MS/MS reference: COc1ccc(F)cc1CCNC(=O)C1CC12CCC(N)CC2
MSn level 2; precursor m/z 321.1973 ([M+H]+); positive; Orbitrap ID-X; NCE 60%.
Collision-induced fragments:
67.0540  26 C5H7+, 79.0540  96 C6H7+, 91.0540  41 C7H7+, 93.0697  35 C7H9+, 103.0540  34 C8H7+, 107.0854  27 C8H11+, 138.0475  50 C8H7FO+, 153.0710  100 C9H10FO+
